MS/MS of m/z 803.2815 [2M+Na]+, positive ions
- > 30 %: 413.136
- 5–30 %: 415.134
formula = C19H23ClN4O3
rdbe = 10
instrument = Bruker timsTOF Pro 2
collision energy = 40 eV
ccs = 274.8
